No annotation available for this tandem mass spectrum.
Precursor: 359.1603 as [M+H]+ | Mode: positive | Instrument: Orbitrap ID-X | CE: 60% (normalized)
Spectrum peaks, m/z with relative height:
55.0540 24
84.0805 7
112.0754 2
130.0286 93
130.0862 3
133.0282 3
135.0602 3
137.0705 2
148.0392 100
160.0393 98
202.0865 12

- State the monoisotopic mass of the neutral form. 358.1529
- Formula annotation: C19H22N2O5
- IHD? 10
- Tentative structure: CC(C)C(C(=O)N1CCC(C)(C(=O)O)C1)N1C(=O)c2ccccc2C1=O
